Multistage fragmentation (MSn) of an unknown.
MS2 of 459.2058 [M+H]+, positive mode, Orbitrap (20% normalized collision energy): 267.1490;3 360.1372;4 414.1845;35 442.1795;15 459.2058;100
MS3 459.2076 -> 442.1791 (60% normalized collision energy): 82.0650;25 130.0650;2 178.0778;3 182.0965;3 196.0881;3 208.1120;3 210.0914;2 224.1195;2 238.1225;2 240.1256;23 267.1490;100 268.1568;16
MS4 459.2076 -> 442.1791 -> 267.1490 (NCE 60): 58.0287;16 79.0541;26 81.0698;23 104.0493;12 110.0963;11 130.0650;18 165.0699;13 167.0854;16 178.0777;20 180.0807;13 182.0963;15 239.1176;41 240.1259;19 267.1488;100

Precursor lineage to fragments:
C23H31N4O4S+ -(H3N)-> C23H28N3O4S+ -(C6H9NO3S)-> C17H19N2O+
1. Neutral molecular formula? C23H30N4O4S
2. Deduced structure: CCc1ccc(-c2nn(C)c(=O)c3c2CCCC3)cc1S(=O)(=O)N1CCC(C(N)=O)CC1
